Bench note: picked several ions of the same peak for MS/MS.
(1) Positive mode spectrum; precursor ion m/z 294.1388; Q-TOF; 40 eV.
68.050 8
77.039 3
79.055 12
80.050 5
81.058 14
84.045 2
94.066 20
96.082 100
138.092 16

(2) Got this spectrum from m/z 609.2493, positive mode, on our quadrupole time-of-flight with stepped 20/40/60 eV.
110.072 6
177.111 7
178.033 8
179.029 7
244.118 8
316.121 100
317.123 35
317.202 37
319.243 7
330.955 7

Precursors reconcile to 293.1315 from 294.1388 as [M+H]+; 293.1300 from 609.2493 as [2M+Na]+.
{"formula": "C13H19N5OS", "fragments": "from the [M+H]+ precursor, 138.092 C8H12NO+; 96.082 C6H10N+; 94.066 C6H8N+; 81.058 C5H7N+; 80.050 C5H6N+", "smiles": "CC(C)(C)c1cnc(CSc2nnc(N)n2C2CC2)o1"}
